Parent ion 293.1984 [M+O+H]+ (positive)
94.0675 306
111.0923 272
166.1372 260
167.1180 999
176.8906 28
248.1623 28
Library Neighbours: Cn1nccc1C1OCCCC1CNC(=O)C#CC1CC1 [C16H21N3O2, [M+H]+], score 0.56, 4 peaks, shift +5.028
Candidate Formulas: C13H29N2O2P (-1.7 ppm), C14H29ClN2O (-2.3 ppm), C15H24N4O (+4.3 ppm), C8H21FN10 (+9.9 ppm); 8 CHNOPSFCl formulas within 10 ppm
Formula: C15H24N4O
Fragments: 167.1180 C9H15N2O+; 111.0923 C6H11N2+
Groups: amide; tertiary amine; piperidine; pyrimidine
Smiles: Cc1ncc(C(=O)NC(C)CN2CCCCC2)c(C)n1
Instrument: Bruker timsTOF Pro 2
Collision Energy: stepped 20/40/60 eV
Ccs: 181.3
